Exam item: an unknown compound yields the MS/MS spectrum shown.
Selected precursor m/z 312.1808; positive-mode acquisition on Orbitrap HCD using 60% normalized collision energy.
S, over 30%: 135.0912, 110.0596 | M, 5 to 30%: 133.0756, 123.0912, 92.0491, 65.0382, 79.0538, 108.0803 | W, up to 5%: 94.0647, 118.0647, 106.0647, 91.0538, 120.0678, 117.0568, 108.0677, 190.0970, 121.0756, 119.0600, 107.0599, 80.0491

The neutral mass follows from [M+H]+ as 312.1808 - 1.0073 = 311.1735 Da.
Formula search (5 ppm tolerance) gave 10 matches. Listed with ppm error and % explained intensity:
C12H21F4N5 +0.7 ppm, 18%
C16H25NO5 +0.8 ppm, 45%
C17H29NS2 -2.0 ppm, 18%
C17H21N5O -3.5 ppm, 100%
C9H23ClFN9 -4.4 ppm, 3%
Unlike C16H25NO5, C17H21N5O can explain m/z 135.0912, namely as C8H11N2+.
C17H21N5O (-3.5 ppm, RDBE 10) gives the best fit to the product ions.
Taking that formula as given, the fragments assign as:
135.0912 C8H11N2+, loss of C9H11N3O
133.0756 C8H9N2+, loss of C9H13N3O
123.0912 C7H11N2+, loss of C10H11N3O
118.0647 C8H8N+, loss of C9H14N4O
106.0647 C7H8N+, loss of C10H14N4O
94.0647 C6H8N+, loss of C11H14N4O
92.0491 C6H6N+, loss of C11H16N4O
For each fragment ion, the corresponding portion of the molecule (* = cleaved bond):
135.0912 *Cc1cccnc1N(C)C
133.0756 *c1ncnc2c1CCCC2
123.0912 *c1cccnc1N(C)C
94.0647 *Cc1cccnc1*
Assigned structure CN(C)c1ncccc1CNC(=O)c1ncnc2c1CCCC2; molecular formula C17H21N5O.
